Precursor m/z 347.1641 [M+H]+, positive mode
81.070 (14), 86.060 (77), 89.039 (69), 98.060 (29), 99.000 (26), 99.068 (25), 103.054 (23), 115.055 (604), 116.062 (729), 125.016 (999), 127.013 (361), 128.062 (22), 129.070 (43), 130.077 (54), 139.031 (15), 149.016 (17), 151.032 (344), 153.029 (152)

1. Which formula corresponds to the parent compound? C18H23ClN4O
2. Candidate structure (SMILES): O=C(CCCn1cncn1)N1CCCCCC1c1ccc(Cl)cc1
3. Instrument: Bruker timsTOF Pro 2
4. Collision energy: 60 eV
5. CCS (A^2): 174.4
